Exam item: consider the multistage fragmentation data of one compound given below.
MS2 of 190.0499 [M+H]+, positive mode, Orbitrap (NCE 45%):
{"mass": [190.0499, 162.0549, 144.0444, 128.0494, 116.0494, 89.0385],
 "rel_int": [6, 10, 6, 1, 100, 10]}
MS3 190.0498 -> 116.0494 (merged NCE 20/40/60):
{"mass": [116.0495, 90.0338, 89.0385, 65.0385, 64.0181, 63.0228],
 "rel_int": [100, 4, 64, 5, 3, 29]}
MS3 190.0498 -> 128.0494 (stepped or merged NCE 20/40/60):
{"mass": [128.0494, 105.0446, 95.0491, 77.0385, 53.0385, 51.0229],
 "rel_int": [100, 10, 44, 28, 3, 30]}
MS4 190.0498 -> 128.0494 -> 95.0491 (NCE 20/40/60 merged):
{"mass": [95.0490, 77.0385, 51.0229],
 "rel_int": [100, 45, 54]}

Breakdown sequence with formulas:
C10H8NO3+ -(C2H2O3)-> C8H6N+
C10H8NO3+ -(CH2O3)-> C9H6N+
Composition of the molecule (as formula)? C10H7NO3. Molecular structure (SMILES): c1ccc(-c2nc(C(=O)O)co2)cc1.
